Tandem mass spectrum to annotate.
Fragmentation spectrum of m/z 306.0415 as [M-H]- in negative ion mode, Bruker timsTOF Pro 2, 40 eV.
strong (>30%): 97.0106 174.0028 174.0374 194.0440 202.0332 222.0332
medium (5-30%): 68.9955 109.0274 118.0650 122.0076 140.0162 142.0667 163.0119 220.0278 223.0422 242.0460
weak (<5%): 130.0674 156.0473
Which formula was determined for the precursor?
C12H11F3NO3S-
How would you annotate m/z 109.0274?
C4H4F3-
So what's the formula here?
C12H12F3NO3S
Resolved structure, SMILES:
Cc1cscc1C(=O)N1CCC(C(=O)O)(C(F)(F)F)C1
